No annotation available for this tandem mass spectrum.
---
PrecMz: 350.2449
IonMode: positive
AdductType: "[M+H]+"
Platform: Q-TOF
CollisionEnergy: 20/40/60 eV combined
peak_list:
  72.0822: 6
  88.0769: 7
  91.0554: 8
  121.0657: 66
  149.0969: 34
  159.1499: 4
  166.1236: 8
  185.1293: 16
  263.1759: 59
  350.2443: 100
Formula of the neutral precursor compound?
C19H31N3O3
Which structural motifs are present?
methoxy; tertiary amine; urea; benzene ring; morpholine
Proposed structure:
COc1cccc(CC(C)NC(=O)NCC(C)(C)N2CCOCC2)c1
